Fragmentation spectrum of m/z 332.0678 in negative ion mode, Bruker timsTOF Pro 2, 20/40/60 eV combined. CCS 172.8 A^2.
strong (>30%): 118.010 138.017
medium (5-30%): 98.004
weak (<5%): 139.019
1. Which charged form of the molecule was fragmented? [M-H]-
2. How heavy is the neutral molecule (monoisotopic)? 333.0747
3. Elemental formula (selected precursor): C16H12F2N3OS-
4. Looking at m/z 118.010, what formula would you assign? C7HFN-
5. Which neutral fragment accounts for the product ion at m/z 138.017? C9H10N2OS
6. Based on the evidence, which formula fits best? C16H13F2N3OS
7. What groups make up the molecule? amide, nitrile, benzene ring, thiazole, aryl fluoride
8. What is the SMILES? N#Cc1cc(F)c(C(=O)NC2(c3nccs3)CCCC2)c(F)c1
